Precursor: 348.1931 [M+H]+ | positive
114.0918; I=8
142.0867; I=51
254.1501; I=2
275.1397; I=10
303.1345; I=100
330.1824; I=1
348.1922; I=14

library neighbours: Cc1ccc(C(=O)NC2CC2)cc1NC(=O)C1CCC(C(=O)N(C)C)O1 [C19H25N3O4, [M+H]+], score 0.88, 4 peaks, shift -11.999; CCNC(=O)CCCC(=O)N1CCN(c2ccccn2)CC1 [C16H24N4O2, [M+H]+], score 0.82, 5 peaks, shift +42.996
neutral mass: 347.1845
formula: C18H25N3O4
smiles: CCNC(=O)CCCC(=O)N1CCN(C(=O)Oc2ccccc2)CC1
instrument: Bruker timsTOF Pro 2
collision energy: 20 eV
